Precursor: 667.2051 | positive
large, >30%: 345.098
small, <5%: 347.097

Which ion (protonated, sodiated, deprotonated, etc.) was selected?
[2M+Na]+
Deduce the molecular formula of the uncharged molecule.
C16H19ClN2O3
rdbe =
8
Instrument:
Bruker timsTOF Pro 2
Energy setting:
20/40/60 eV combined
CCS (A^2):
242.7
